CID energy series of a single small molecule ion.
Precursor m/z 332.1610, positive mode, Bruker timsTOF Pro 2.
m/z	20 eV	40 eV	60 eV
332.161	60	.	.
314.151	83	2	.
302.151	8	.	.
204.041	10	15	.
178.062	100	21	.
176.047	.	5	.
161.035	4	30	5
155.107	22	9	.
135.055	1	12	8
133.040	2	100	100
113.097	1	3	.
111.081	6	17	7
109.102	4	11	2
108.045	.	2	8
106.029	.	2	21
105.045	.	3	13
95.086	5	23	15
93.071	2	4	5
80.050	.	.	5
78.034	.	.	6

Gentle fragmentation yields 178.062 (C8H8N3O2+) as the main ion, while stronger fragmentation makes 133.040 (C7H5N2O+) the main ion.
Q: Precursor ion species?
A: [M+H]+
Q: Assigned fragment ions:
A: 314.151 C17H20N3O3+, 204.041 C9H6N3O3+, 178.062 C8H8N3O2+, 161.035 C8H5N2O2+, 155.107 C9H15O2+, 135.055 C7H7N2O+, 133.040 C7H5N2O+, 111.081 C7H11O+
Q: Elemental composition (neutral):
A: C17H21N3O4
Q: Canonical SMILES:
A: CCC1CC(CC(=O)Nc2ccc3oc(C(N)=O)nc3c2)CCO1
